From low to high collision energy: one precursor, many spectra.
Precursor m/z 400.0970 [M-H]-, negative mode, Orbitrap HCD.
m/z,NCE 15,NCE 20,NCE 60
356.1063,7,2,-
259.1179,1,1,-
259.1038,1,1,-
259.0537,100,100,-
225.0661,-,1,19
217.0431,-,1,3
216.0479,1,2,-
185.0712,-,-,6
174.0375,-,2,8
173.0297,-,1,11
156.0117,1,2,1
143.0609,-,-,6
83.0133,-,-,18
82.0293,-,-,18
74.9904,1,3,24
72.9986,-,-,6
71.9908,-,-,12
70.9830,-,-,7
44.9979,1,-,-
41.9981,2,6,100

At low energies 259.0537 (C13H11N2O2S-) dominates the spectrum; 41.9981 (CNO-) does so at high energies.
FRAGMENTS	259.0537 C13H11N2O2S-; 225.0661 C13H9N2O2-; 83.0133 C4H3O2-; 82.0293 C4H4NO-; 71.9908 C2H2NS-; 41.9981 CNO-
FORMULA	C19H19N3O5S
CLASS	Amino acids, peptides, and analogues
NAME	oxacillin
SMILES	Cc1onc(-c2ccccc2)c1C(=O)NC1C(=O)N2C1SC(C)(C)C2C(=O)O
